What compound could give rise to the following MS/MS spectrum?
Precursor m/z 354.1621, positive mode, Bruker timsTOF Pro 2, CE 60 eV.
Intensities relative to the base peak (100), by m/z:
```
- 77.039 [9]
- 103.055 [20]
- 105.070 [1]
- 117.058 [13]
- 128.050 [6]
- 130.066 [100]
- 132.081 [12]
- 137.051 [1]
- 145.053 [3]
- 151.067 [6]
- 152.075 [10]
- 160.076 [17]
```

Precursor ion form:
[M+H]+
Which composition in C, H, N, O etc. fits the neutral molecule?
C20H20FN3O2
Candidate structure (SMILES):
COc1cccc2[nH]cc(CC(=O)N3CCN(C)c4ccc(F)cc43)c12
